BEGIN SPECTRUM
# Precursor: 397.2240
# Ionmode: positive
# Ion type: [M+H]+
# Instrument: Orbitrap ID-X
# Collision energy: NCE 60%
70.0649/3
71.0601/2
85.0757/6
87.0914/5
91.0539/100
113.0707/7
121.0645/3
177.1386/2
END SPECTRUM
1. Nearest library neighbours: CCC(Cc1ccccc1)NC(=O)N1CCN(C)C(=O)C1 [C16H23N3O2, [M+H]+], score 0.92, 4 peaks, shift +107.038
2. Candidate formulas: C19H37FO3S2 (-0.2 ppm), C22H28N4O3 (+1.5 ppm), C18H36O7S (-3.7 ppm); 34 CHNOPSFCl formulas within 5 ppm
3. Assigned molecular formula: C22H28N4O3
4. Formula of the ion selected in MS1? C22H29N4O3+
5. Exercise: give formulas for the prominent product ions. 113.0707 C5H9N2O+, 91.0539 C7H7+, 85.0757 C4H9N2+
6. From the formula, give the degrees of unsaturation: 11
7. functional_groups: methoxy, urea, benzene ring, piperazine
8. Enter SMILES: COc1cccc(CNC(=O)N2CCN(C(=O)N(C)Cc3ccccc3)CC2)c1
